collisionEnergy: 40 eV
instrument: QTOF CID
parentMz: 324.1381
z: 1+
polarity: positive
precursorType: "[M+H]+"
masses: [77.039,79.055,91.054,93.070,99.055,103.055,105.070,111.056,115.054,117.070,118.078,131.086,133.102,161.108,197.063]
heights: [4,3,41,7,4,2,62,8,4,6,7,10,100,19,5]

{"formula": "C15H21N3O3S", "smiles": "o1nc(C)nc1CCNS(=O)(=O)c1ccc(C(C)(C)C)cc1"}
